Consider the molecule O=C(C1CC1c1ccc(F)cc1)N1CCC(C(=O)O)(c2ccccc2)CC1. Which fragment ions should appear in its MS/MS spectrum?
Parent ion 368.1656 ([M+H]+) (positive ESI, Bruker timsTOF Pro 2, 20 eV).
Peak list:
135.0610/28 = C9H8F+; 145.0457/21 = C10H6F+; 160.1126/143 = C11H14N+; 163.0559/344 = C10H8FO+; 188.1076/31; 192.0824/20 = C11H11FNO+; 204.1025/55; 206.1184/755; 232.0973/78 = C13H14NO3+; 322.1613/540 = C21H21FNO+; 368.1663/1000 = C22H23FNO3+
